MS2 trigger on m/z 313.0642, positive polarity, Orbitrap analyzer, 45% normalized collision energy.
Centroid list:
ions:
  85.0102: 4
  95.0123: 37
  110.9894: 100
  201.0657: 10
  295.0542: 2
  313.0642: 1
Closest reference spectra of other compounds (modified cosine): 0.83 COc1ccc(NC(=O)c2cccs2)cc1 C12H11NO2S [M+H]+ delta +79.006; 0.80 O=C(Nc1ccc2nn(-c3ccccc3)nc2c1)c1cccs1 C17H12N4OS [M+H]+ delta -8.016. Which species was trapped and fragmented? [M+H]+. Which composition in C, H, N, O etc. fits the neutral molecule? C16H12N2O3S. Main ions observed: 201.0657 C11H9N2O2+, 110.9894 C5H3OS+, 95.0123 C5H3O2+, 85.0102 C4H5S+. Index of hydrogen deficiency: 12. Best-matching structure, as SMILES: O=C(Nc1ccc(NC(=O)c2cccs2)cc1)c1ccco1.
